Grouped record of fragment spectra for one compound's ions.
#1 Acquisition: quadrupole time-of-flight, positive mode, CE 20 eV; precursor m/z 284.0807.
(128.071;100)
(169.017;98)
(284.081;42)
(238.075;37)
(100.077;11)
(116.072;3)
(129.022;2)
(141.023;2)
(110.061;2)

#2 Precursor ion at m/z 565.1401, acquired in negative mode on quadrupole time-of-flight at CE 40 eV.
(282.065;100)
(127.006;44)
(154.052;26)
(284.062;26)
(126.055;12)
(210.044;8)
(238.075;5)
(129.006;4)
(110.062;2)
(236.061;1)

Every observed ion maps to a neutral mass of 283.0734 from 284.0807 as [M+H]+, 283.0737 from 565.1401 as [2M-H]-.
1. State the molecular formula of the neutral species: C12H14ClN3O3
2. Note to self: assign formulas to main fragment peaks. from the [2M-H]- precursor, 282.065 C12H13ClN3O3-, 238.075 C11H13ClN3O-, 210.044 C9H9ClN3O-, 154.052 C7H8NO3-, 127.006 C5H4ClN2-
3. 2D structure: O=C(CN1CCCC1C(=O)O)Nc1ccc(Cl)cn1
